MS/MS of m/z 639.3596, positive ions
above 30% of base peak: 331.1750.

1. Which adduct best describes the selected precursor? [2M+Na]+
2. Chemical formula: C15H24N4O3
3. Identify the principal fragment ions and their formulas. 331.1750 C15H24N4NaO3+
4. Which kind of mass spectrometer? Bruker timsTOF Pro 2
5. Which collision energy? stepped 20/40/60 eV
6. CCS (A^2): 239.5
